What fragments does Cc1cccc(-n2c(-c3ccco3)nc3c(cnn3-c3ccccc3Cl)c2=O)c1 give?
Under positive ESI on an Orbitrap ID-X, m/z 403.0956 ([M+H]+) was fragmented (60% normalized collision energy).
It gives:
dominant (> 30 %)	91.054 [C7H7+] 184.076
intermediate (5–30 %)	95.013 109.065 119.060 235.074 339.124 [C21H15N4O+]
minor (≤ 5 %)	65.038 175.006 203.001 207.079 260.070
